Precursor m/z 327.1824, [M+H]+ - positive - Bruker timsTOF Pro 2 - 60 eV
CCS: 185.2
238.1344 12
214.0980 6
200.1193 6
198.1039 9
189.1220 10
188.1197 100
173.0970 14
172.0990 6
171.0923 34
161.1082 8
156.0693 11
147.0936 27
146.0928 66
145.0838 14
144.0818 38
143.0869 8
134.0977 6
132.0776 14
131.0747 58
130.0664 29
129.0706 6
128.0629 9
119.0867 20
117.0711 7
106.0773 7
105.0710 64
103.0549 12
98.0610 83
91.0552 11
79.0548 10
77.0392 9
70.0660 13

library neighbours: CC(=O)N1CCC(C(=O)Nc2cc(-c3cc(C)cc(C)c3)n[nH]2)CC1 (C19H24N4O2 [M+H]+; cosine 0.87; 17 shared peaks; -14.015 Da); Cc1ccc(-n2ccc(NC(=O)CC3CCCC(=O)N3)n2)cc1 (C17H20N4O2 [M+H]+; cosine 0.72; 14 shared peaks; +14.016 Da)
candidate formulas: C13H25F3N4S (-0.2 ppm), C18H22N4O2 (+2.6 ppm), C17H26O6 (+6.7 ppm), C15H23F5N2 (-9.2 ppm); 33 CHNOPSFCl formulas within 10 ppm
formula: C18H22N4O2
fragments: 188.1197 C11H14N3+; 171.0923 C11H11N2+; 105.0710 C8H9+; 98.0610 C5H8NO+; 70.0660 C4H8N+
name: 1-acetyl-N-[3-(3,5-dimethylphenyl)-1H-pyrazol-5-yl]pyrrolidine-3-carboxamide
smiles: CC(=O)N1CCC(C(=O)Nc2cc(-c3cc(C)cc(C)c3)n[nH]2)C1
